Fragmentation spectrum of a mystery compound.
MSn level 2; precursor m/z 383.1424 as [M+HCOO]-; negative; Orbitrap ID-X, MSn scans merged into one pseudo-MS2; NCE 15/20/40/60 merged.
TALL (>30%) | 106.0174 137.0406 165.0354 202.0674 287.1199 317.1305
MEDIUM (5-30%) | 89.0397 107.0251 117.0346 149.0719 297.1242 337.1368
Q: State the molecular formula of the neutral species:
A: C17H20F2N2O3
Q: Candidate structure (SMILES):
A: CC(C)N1C(=O)CCC1C(=O)NC1(c2c(F)cccc2F)COC1
